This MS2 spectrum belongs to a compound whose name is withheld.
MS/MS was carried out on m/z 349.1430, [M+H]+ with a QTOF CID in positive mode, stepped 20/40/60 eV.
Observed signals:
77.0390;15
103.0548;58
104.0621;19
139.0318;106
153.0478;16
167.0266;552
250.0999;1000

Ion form [M+H]+; neutral M computed as 349.1430 - 1.0073 = 348.1357.
formula_candidates=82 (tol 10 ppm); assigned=C17H21ClN4O2; error=+1.2 ppm; rdbe=9
Fragment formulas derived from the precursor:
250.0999 C14H17ClNO+, loss of C3H5N3O
167.0266 C9H8ClO+, loss of C8H14N4O
139.0318 C8H8Cl+, loss of C9H14N4O2
103.0548 C8H7+, loss of C9H15ClN4O2
Output: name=(1-{[(2S)-1-(2-chloro-4,5-dimethylbenzoyl)pyrrolidin-2-yl]methyl}-1H-1,2,3-triazol-4-yl)methanol; formula=C17H21ClN4O2; smiles=Cc1cc(Cl)c(C(=O)N2CCCC2Cn2cc(CO)nn2)cc1C
Alternative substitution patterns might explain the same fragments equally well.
